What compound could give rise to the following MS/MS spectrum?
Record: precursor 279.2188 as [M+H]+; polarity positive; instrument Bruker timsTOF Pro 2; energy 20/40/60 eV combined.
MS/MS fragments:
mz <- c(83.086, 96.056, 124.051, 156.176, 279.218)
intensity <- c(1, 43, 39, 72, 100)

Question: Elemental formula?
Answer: C15H26N4O
Question: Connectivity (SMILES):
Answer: CCC1(CC)CCCN(C(=O)CCc2nnc[nH]2)CC1
